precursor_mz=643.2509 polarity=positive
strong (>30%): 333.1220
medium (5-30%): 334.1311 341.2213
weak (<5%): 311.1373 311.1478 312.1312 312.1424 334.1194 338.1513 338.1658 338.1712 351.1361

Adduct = [2M+Na]+
Formula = C18H18N2O3
Fragments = 333.1220 C18H18N2NaO3+
Instrument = Bruker timsTOF Pro 2
Collision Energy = 20 eV
Ccs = 256.9
